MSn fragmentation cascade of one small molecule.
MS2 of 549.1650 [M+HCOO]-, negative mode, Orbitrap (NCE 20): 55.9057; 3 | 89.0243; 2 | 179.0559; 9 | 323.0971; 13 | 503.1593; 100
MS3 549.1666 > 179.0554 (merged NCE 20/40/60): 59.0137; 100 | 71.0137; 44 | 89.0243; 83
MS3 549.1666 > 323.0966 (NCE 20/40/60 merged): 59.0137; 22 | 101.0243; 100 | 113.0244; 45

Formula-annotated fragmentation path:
C19H33O18- -(C13H22O12)-> C6H11O6-
C19H33O18- -(C7H14O8)-> C12H19O10-
1. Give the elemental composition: C18H32O16
2. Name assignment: Melezitose
3. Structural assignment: C(O)C1OC(CO)(OC2OC(CO)C(O)C(O)C2O)C(OC2OC(CO)C(O)C(O)C2O)C1O
